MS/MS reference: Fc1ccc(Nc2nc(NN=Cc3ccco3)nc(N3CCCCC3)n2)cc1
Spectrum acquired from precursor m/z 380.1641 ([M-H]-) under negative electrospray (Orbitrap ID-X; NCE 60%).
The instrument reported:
41.014, 6 CHN2-; 66.009, 4; 135.035, 100; 151.098, 7; 176.093, 7; 200.037, 2
